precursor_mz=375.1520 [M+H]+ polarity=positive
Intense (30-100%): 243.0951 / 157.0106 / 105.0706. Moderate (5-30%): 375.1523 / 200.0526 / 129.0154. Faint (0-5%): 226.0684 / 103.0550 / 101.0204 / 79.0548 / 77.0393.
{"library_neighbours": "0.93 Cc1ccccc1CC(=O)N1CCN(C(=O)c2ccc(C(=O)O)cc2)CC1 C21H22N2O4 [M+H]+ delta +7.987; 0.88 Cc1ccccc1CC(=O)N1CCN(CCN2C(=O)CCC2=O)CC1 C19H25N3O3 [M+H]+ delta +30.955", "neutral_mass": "374.1442", "candidate_formulas": "C13H26ClF2N4O2P (-0.7 ppm), C20H20F2N2O3 (+1.4 ppm), C11H26N4O8S (-6.4 ppm); 101 CHNOPSFCl formulas within 10 ppm", "formula": "C20H20F2N2O3", "fragments": "243.0951 C11H13F2N2O2+, 226.0684 C11H10F2NO2+, 200.0526 C9H8F2NO2+, 157.0106 C7H3F2O2+, 129.0154 C6H3F2O+, 101.0204 C5H3F2+", "name": "1-[4-(2,6-difluoro-3-hydroxybenzoyl)piperazin-1-yl]-2-(4-methylphenyl)ethan-1-one", "smiles": "c1cc(CC(=O)N2CCN(C(=O)c3c(F)ccc(O)c3F)CC2)ccc1C", "instrument": "Bruker timsTOF Pro 2", "collision_energy": "20/40/60 eV combined", "ccs": "191.7"}
